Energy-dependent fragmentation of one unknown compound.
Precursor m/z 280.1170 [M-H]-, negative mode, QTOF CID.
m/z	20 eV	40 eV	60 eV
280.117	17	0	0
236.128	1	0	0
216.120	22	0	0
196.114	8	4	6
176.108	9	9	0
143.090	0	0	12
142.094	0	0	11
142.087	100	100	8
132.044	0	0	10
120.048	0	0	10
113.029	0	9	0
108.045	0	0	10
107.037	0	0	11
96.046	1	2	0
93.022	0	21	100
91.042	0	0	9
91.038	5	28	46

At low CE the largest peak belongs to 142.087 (C7H12NO2-); by high CE, 93.022 (C5H3NO-) is largest.
Q: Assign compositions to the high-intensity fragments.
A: 216.120 C11H16F2NO-, 142.087 C7H12NO2-, 108.045 C6H6NO-, 107.037 C6H5NO-, 93.022 C5H3NO-, 91.038 C4H5F2-
Q: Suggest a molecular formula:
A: C12H18F3NO3
Q: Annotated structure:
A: C(=O)(O)CC1CCCCN1C(=O)CC(C)C(F)(F)F
Q: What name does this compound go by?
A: 2-[1-(4,4,4-trifluoro-3-methylbutanoyl)piperidin-2-yl]acetic acid
